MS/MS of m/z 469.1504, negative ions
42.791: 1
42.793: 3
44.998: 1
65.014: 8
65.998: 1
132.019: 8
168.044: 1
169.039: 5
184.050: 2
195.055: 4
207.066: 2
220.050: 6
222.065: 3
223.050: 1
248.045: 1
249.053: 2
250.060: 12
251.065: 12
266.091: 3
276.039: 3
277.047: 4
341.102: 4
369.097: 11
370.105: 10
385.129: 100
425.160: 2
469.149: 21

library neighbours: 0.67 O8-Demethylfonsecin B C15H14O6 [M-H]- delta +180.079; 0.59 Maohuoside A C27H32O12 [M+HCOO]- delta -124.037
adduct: [M-H]-
formula: C26H22N4O5
smiles: COc1ccc(C2CC(c3c(O)cc(C)oc3=O)=Nc3c(C(=O)Nc4ccccc4)cnn32)cc1
instrument: Orbitrap ID-X
collision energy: merged NCE 20/30/60
